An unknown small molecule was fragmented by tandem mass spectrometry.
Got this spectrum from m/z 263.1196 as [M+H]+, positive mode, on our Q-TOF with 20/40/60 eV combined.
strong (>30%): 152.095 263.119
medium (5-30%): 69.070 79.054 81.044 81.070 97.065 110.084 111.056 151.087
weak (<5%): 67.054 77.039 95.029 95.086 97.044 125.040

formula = C14H15FN2O2
smiles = Fc1ccccc1OCc1nnc(C2CCCC2)o1
